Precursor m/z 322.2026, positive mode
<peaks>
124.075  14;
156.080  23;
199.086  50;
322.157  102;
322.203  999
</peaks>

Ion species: [M+H]+. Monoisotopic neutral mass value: 321.1953. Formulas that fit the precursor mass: C19H23N5 (-0.1 ppm), C11H24F5N5 (+0.4 ppm), C15H28FNO5 (+0.5 ppm), C16H32FNS2 (-2.2 ppm), C16H29F2NOS (+4.8 ppm); 8 CHNOPSFCl formulas within 5 ppm. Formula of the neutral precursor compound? C19H23N5. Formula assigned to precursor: C19H24N5+. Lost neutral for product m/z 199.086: C9H15. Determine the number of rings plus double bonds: 11. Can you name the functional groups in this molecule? benzene ring; piperidine; pyrazole. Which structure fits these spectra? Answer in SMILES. Cc1nnc(N2CCC(C)CC2)c2nn(-c3ccccc3)c(C)c12. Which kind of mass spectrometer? Orbitrap ID-X. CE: NCE 20%.
